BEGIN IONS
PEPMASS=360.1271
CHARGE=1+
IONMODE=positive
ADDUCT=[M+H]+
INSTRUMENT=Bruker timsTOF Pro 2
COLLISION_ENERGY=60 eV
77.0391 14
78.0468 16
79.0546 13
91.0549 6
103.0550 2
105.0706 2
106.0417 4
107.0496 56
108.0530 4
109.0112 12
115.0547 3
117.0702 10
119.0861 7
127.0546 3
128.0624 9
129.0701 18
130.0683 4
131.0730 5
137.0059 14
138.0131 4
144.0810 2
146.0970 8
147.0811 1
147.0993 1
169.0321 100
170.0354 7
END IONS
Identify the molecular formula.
C19H21NO4S
Structure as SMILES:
CS(=O)(=O)c1ccccc1CC(=O)N1CCc2ccccc2C1CO
